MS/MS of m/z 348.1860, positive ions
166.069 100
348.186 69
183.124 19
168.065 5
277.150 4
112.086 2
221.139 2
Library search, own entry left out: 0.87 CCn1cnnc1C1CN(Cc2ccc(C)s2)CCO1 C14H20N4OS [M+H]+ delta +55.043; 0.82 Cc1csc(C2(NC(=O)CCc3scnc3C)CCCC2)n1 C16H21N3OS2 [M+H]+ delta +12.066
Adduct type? [M+H]+
Deduce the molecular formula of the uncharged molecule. C17H25N5OS
SMILES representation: CCc1nc2c(s1)C(N(C)CC(=O)Nc1c(C)n[nH]c1C)CCC2
MS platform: Bruker timsTOF Pro 2
Which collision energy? 20 eV
Collision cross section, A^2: 187.1
